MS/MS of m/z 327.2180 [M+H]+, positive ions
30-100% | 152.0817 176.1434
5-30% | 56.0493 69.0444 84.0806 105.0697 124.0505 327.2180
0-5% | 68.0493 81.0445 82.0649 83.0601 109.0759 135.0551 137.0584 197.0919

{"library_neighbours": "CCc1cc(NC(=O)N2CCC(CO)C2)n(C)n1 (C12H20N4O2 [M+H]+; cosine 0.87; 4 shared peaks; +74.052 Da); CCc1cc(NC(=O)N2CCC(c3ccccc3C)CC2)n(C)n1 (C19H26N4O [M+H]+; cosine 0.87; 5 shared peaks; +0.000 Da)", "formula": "C19H26N4O", "rdbe": "9", "smiles": "CCc1nn(C)cc1NC(=O)N1CCC(c2ccccc2C)CC1", "instrument": "Orbitrap ID-X", "collision_energy": "NCE 20/30/60 merged"}
